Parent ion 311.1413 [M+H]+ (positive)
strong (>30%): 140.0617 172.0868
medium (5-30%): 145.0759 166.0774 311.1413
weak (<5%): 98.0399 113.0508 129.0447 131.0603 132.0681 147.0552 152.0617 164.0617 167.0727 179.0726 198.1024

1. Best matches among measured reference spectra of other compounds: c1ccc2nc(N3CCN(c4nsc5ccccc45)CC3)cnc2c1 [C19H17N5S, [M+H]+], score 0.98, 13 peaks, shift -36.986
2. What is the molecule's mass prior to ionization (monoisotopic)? 310.1342
3. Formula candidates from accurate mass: C16H15FN6 (-0.6 ppm), C18H18F4 (-1.4 ppm), C15H25ClF2S (+2.2 ppm); 18 CHNOPSFCl formulas within 5 ppm
4. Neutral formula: C16H15FN6
5. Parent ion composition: C16H16FN6+
6. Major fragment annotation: 172.0868 C10H10N3+; 166.0774 C8H9FN3+; 140.0617 C6H7FN3+
7. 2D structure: Fc1cnc(N2CCN(c3cnc4ccccc4n3)CC2)nc1
8. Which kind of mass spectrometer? Orbitrap ID-X
9. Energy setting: NCE 45%
